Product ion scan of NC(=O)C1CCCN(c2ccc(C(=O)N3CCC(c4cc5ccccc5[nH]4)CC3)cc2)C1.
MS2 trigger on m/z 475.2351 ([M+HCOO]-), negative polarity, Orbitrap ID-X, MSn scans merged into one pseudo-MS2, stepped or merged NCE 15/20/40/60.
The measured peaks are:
[429.2297:100], [386.2236:8], [246.1246:24], [203.1188:12], [199.1240:21], [182.0974:83], [180.0819:11], [170.0974:94], [155.0740:21], [147.0562:19], [44.9977:30], [41.9983:61]
